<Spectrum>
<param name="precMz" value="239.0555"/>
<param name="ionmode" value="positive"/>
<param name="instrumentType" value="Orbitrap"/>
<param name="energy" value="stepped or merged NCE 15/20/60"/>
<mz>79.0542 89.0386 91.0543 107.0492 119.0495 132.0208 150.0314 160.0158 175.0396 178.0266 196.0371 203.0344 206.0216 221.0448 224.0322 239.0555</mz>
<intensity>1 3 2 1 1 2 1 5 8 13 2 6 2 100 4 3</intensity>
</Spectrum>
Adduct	[M+H]+
Neutral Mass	238.0477
Precursor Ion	C11H11O6+
Fragments	221.0448 C11H9O5+; 203.0344 C11H7O4+; 178.0266 C9H6O4+; 175.0396 C10H7O3+; 160.0158 C9H4O3+
Neutral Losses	H2O (water) to 221.0448, H4O2 (two waters) to 203.0344
Formula	C11H10O6
Rdbe	7
Class	Benzoic acids and derivatives
Groups	carboxylic acid; lactone; phenol; methoxy; benzene ring
Smiles	COc1cc2c(c(O)c1C(=O)O)C(=O)OCC2
